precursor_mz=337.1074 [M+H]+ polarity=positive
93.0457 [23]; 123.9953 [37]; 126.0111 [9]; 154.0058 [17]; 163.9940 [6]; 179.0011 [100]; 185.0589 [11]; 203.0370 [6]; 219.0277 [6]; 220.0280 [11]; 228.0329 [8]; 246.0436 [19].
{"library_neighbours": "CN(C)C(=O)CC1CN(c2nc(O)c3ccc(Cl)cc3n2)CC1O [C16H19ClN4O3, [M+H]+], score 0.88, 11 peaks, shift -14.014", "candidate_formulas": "C14H9FN10 (+1.7 ppm), C17H17FO6 (-2.4 ppm), C15H17ClN4O3 (+3.6 ppm), C13H21FN2O3S2 (+7.0 ppm); 94 CHNOPSFCl formulas within 10 ppm", "formula": "C15H17ClN4O3", "precursor_ion": "C15H18ClN4O3+", "fragments": "246.0436 C12H9ClN3O+; 228.0329 C12H7ClN3+; 220.0280 C10H7ClN3O+; 179.0011 C8H4ClN2O+", "smiles": "CNC(=O)CC1CN(c2nc(O)c3ccc(Cl)cc3n2)CC1O", "instrument": "Bruker timsTOF Pro 2", "collision_energy": "60 eV"}
